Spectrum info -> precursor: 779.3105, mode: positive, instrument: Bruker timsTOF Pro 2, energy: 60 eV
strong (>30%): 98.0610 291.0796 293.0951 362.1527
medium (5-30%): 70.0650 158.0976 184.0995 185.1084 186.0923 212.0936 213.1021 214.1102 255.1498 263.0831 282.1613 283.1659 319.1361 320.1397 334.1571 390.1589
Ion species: [2M+H]+. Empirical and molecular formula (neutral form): C18H23N5O3S. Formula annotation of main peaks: 282.1613 C17H20N3O+; 98.0610 C5H8NO+; 70.0650 C4H8N+. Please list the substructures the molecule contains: amide; sulfonamide; benzene ring; pyrrolidine. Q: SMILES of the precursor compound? Cc1c(C(=O)N2CCCC2)nnn1-c1cccc2c1CCN(S(C)(=O)=O)C2.
